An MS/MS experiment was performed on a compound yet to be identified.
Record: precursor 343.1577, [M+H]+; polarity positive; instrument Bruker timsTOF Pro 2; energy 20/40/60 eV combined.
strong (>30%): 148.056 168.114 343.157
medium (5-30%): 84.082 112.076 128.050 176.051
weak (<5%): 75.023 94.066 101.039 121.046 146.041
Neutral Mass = 342.1492
Precursor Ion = C18H20FN4O2+
Diagnostic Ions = 84.082 = tetrahydropyridinium (piperidine type)
Formula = C18H19FN4O2
Smiles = Cc1noc(C2CCN(C(=O)Cc3c[nH]c4cc(F)ccc34)CC2)n1
Name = 2-(6-fluoro-1H-indol-3-yl)-1-[4-(3-methyl-1,2,4-oxadiazol-5-yl)piperidin-1-yl]ethan-1-one
